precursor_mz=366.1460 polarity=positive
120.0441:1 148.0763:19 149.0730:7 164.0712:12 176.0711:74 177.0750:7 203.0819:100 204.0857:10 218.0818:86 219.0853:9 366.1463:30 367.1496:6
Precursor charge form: [M+H]+. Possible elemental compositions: C14H21F2N3O6 (-3.1 ppm), C20H19N3O4 (+3.2 ppm), C12H20F5N3O4 (+3.6 ppm), C17H23N3O4S (-6.0 ppm); 86 CHNOPSFCl formulas within 10 ppm. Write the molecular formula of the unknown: C20H19N3O4. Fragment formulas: 203.0819 C11H11N2O2+; 176.0711 C10H10NO2+; 148.0763 C9H10NO+. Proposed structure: c1(CCN2C(=O)C(C)Oc3ccccc32)nc(-c2cccc(OC)c2)no1. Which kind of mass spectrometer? Bruker timsTOF Pro 2. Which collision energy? 20 eV. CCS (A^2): 185.8.
